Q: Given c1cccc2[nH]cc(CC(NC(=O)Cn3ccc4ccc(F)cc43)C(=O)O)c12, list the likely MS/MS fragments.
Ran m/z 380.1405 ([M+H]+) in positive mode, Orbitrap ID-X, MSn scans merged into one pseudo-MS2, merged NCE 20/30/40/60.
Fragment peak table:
5–30 %: 75.023,77.038,95.049,101.038,103.054,105.045,115.054,128.049,129.045,170.060,188.071,232.043,287.085
> 30 %: 130.065,148.056
